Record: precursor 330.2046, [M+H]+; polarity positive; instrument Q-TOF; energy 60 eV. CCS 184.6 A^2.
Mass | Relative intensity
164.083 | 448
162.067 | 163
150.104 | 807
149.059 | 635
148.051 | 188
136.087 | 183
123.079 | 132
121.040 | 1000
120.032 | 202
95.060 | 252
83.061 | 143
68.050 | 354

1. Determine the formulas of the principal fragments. 164.083 C8H10N3O+; 162.067 C8H8N3O+; 150.104 C8H12N3+; 148.051 C7H6N3O+; 136.087 C7H10N3+; 121.040 C6H5N2O+; 95.060 C5H7N2+; 68.050 C4H6N+
2. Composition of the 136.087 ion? C7H10N3+
3. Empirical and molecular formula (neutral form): C16H23N7O
4. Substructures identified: urea, pyridine
5. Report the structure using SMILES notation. CCc1nc2n(n1)CCCC2NC(=O)Nc1ccc(N(C)C)nc1
6. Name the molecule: 1-[6-(dimethylamino)pyridin-3-yl]-3-{2-ethyl-5H,6H,7H,8H-[1,2,4]triazolo[1,5-a]pyridin-8-yl}urea
